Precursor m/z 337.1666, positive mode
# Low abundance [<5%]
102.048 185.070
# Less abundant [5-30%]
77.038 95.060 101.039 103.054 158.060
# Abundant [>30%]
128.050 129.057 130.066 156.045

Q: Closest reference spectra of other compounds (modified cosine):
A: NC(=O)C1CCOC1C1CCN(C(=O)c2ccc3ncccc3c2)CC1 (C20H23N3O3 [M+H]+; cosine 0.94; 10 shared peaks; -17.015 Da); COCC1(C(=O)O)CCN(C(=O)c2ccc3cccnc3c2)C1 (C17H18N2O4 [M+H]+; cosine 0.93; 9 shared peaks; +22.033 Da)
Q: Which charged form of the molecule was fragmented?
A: [M+H]+
Q: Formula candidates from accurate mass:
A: C16H21FN4O3 (-1.3 ppm), C19H20N4O2 (+2.1 ppm), C9H18F2N10O2 (+3.3 ppm), C12H25FN6S2 (+8.1 ppm), C14H18F2N8 (-8.7 ppm); 44 CHNOPSFCl formulas within 10 ppm
Q: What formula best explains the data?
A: C19H20N4O2
Q: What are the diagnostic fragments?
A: 77.038 = phenyl
Q: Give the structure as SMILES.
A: Cn1cc(C2CN(C(=O)c3ccc4ncccc4c3)CC2CO)cn1
Q: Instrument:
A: Bruker timsTOF Pro 2
Q: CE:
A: 60 eV
Q: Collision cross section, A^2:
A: 189.7
